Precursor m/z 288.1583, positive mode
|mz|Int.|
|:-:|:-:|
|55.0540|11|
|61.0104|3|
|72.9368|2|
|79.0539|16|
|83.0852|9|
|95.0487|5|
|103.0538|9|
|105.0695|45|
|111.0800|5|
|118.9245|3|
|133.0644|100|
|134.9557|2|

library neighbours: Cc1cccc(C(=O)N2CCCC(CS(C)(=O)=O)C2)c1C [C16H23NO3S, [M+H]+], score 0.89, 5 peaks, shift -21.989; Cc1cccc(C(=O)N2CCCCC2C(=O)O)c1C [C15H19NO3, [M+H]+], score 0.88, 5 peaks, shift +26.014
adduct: [M+H]+
neutral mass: 287.1521
formula: C17H21NO3
precursor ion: C17H22NO3+
fragments: 133.0644 C9H9O+; 111.0800 C7H11O+; 105.0695 C8H9+; 103.0538 C8H7+; 95.0487 C6H7O+; 83.0852 C6H11+; 79.0539 C6H7+; 55.0540 C4H7+
smiles: O=C(NCc1cccc2c1OCC2)C12CCCC1OCC2
instrument: Orbitrap ID-X
collision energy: 60% (normalized)
